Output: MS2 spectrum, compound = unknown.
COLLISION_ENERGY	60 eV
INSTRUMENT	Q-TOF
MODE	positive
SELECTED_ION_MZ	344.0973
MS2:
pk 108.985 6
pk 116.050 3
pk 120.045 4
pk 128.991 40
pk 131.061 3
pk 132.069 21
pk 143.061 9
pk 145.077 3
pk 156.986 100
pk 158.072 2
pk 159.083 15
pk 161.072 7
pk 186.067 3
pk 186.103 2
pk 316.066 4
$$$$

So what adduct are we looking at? [M+H]+
Q: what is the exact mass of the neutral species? 343.0888
Precursor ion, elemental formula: C18H16ClFN3O+
Major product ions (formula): 316.066 C16H12ClFN3O+; 156.986 C7H3ClFO+; 128.991 C6H3ClF+; 120.045 C7H6NO+
Fragment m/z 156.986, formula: C7H3ClFO+
Losses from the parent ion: C2H4 (ethylene) to 316.066
From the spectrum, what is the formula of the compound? C18H15ClFN3O
Degree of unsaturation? 12
Structural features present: amide, benzene ring, imidazole, aryl fluoride, aryl chloride
Putative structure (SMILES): CCn1ccnc1-c1cccc(NC(=O)c2cccc(Cl)c2F)c1
